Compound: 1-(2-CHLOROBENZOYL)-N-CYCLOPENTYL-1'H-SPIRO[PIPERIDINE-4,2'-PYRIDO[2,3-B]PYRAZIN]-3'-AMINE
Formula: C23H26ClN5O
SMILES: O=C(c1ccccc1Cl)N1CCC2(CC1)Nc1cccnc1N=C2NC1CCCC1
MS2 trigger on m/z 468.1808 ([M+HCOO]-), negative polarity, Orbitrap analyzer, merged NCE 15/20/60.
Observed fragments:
high: [239.130 [C14H15N4-], 422.176 [C23H25ClN5O-]]
mid: [41.998 [CNO-], 44.998, 154.006 [C7H5ClNO-]]
low: [170.072 [C10H8N3-], 199.099 [C11H11N4-], 267.162 [C16H19N4-]]
